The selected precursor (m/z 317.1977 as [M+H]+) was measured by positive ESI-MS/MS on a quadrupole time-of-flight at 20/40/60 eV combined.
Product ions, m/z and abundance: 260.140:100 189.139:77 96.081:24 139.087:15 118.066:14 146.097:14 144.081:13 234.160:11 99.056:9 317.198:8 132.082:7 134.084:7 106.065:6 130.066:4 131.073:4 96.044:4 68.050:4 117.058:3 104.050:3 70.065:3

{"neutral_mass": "316.1899", "precursor_ion": "C17H25N4O2+", "fragments": "260.140 C14H18N3O2+; 189.139 C12H17N2+; 139.087 C7H11N2O+; 118.066 C8H8N+; 96.081 C6H10N+", "formula": "C17H24N4O2", "rdbe": "8", "groups": "amide; tertiary amine; aniline nitrogen; urea; benzene ring; pyrrolidine", "smiles": "c1cccc(NC2CCN(C(C)C(=O)NC(=O)NC3CC3)C2)c1"}
